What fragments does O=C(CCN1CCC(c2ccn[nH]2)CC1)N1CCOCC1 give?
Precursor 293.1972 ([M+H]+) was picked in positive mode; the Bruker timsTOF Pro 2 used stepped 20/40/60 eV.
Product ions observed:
30-100%	121.076, 164.119, 293.198
5-30%	81.045, 94.065
0-5%	70.065, 77.039, 80.050
